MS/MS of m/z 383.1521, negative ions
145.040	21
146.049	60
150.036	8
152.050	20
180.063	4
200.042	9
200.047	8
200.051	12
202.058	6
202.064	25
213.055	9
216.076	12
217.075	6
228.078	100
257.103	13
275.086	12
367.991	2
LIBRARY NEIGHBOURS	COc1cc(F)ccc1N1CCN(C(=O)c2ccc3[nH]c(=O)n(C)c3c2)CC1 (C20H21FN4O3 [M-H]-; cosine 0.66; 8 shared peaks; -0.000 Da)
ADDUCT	[M-H]-
NEUTRAL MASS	384.1598
FORMULA	C20H21FN4O3
FRAGMENTS	228.078 C12H10N3O2-, 146.049 C8H6N2O-, 145.040 C8H5N2O-
GROUPS	amide; methoxy; aniline nitrogen; benzene ring; piperazine; imidazole; aryl fluoride
SMILES	COc1cc(N2CCN(C(=O)c3ccc4c(c3)[nH]c(=O)n4C)CC2)ccc1F
INSTRUMENT	Bruker timsTOF Pro 2
COLLISION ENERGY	60 eV
CCS	216.0
